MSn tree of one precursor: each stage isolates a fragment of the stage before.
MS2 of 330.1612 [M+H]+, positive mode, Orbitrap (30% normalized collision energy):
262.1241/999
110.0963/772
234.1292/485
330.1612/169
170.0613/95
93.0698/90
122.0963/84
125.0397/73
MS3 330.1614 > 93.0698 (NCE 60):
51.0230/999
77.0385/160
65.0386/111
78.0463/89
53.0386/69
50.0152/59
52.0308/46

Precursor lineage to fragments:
C18H21FN3O2+ -(C11H12FN3O2)-> C7H9+
Assigned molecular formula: C18H20FN3O2
Structure, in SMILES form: O=C(COc1ccccc1F)N1C2CCC1CC(n1cccn1)C2
